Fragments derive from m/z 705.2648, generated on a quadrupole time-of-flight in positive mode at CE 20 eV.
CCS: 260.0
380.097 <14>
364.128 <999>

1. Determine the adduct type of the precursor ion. [2M+Na]+
2. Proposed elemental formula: C18H19N3O4
3. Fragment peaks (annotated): 364.128 C18H19N3NaO4+
